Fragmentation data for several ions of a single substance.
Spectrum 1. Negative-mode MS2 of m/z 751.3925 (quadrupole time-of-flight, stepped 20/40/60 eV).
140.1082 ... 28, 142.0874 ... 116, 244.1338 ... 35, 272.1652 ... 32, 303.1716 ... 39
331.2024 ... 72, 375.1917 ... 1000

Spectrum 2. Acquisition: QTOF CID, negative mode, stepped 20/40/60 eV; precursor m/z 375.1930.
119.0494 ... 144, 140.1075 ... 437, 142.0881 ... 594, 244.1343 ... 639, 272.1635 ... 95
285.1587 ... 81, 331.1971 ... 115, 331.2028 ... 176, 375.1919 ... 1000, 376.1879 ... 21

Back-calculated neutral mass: 376.1999 from 751.3925 as [2M-H]-; 376.2003 from 375.1930 as [M-H]-.
Q: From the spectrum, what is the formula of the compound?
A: C20H28N2O5
Q: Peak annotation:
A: from the [2M-H]- precursor, 375.1917 C20H27N2O5-; 331.2024 C19H27N2O3-; 303.1716 C17H23N2O3-; 244.1338 C15H18NO2-; 142.0874 C7H12NO2-
Q: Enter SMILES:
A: CCOc1ccccc1C(CC(=O)N1CCCC(C(=O)O)C1C)NC(C)=O
